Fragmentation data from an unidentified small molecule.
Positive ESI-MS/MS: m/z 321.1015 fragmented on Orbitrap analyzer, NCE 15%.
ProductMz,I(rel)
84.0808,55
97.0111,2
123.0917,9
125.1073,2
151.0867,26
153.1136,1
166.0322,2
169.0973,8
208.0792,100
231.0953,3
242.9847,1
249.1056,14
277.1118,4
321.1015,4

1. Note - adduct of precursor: [M+H]+
2. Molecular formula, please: C14H16N4O3S
3. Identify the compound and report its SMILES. O=C(O)c1cn(C2CCCN(C(=O)Cc3ccsc3)C2)nn1
